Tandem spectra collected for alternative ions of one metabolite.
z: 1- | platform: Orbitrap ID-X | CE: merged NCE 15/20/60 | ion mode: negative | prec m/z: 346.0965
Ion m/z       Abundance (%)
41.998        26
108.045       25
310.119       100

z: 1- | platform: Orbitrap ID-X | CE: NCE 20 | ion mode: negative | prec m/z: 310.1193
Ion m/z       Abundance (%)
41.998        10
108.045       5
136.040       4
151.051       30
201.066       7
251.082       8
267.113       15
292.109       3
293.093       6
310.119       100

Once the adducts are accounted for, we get 311.1271 from 346.0965 as [M+Cl]-, 311.1266 from 310.1193 as [M-H]-.
What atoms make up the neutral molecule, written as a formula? C17H17N3O3
Exercise: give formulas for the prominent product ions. from the [M-H]- precursor, 267.113 C16H15N2O2-, 251.082 C15H11N2O2-, 201.066 C11H9N2O2-, 151.051 C7H7N2O2-, 41.998 CNO-
Canonical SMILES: Cc1cc(C(=O)N2Cc3ccccc3CC2C(N)=O)cc(=O)[nH]1
